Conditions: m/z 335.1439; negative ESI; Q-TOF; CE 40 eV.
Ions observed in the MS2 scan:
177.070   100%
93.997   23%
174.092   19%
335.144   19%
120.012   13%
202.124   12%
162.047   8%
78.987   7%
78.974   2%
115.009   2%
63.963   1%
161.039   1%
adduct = [M-H]-
precursor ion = C17H23N2O3S-
fragments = 202.124 C13H16NO-; 177.070 C6H13N2O2S-; 174.092 C11H12NO-; 120.012 C3H6NO2S-; 93.997 CH4NO2S-
formula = C17H24N2O3S
rdbe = 7
smiles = CS(=O)(=O)NC1CCN(C(=O)C2CCc3ccccc3C2)CC1
name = N-[1-(1,2,3,4-tetrahydronaphthalene-2-carbonyl)piperidin-4-yl]methanesulfonamide
